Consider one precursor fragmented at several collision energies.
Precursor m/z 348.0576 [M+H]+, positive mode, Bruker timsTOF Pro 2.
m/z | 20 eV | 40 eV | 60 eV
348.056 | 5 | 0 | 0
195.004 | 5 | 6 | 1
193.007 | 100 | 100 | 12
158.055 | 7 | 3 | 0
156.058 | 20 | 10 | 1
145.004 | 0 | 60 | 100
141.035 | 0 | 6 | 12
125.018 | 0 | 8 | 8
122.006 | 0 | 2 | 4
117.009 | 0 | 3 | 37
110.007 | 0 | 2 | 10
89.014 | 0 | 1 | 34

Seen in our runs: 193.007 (C8H5N2O2S+) tops the low-energy scan, 145.004 (C7HN2O2+) tops the high-energy scan.
{"fragments": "193.007 C8H5N2O2S+; 145.004 C7HN2O2+; 117.009 C6HN2O+; 110.007 C5H4NS+; 89.014 C5HN2+", "formula": "C16H14ClN3O2S", "smiles": "c1(Cl)cc(N(C)C(=O)c2cc(C#N)c(SC)[nH]c2=O)ccc1C", "name": "N-(3-chloro-4-methylphenyl)-5-cyano-N-methyl-6-(methylsulfanyl)-2-oxo-1,2-dihydropyridine-3-carboxamide"}
